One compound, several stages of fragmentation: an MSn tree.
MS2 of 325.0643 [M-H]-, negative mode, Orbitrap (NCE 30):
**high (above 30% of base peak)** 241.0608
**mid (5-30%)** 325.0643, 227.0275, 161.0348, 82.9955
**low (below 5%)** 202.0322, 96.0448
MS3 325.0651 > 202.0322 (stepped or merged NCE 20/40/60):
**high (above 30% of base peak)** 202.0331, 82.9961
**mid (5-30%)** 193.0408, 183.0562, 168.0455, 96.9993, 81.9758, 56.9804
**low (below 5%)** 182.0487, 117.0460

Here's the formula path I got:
C17H13N2O3S- -(C6H5NO2)-> C11H8NOS-
What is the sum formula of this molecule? C17H14N2O3S. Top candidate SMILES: O=C(Nc1ccccc1C(=O)NCc1ccco1)c1cccs1. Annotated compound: N-(2-{[(2-furylmethyl)amino]carbonyl}phenyl)-2-thiophenecarboxamide.
